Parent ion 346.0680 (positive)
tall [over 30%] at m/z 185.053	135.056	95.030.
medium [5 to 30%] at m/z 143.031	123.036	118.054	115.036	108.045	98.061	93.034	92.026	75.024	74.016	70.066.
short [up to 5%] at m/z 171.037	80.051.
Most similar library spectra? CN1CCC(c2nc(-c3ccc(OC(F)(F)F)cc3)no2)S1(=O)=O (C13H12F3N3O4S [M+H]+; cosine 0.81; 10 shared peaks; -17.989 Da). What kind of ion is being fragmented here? [M+H]+. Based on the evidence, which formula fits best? C13H13F2N3O4S. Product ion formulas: 185.053 C8H7F2N2O+, 143.031 C7H5F2O+, 115.036 C6H5F2+, 93.034 C6H5O+, 70.066 C4H8N+. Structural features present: sulfonamide; benzene ring. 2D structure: CN1CCC(c2nc(-c3ccc(OC(F)F)cc3)no2)S1(=O)=O. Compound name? 5-{3-[4-(difluoromethoxy)phenyl]-1,2,4-oxadiazol-5-yl}-2-methyl-1lambda6,2-thiazolidine-1,1-dione. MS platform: Bruker timsTOF Pro 2. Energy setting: 60 eV. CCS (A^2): 174.1.
